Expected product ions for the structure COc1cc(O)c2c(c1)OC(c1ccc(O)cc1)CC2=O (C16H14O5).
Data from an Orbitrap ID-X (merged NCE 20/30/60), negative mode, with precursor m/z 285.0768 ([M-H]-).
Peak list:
  Peak m/z     Height        Ion
================================
  285.0759         61  C16H13O5-
  165.0191         73    C8H5O4-
  119.0499        100     C8H7O-
   97.0293          6    C5H5O2-
   93.0342         15     C6H5O-
   91.0186          4     C6H3O-
   89.0028          7      C6HO-
   65.0028         15
